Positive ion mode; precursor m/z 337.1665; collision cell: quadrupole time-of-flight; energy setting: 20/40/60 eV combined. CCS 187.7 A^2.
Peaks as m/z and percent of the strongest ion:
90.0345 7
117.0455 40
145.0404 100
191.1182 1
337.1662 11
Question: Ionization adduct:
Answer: [M+H]+
Question: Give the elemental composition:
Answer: C19H20N4O2
Question: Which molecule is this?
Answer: 5-[4-(3-methoxyphenyl)piperazine-1-carbonyl]-1H-1,3-benzodiazole
Question: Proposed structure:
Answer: COc1cccc(N2CCN(C(=O)c3ccc4[nH]cnc4c3)CC2)c1
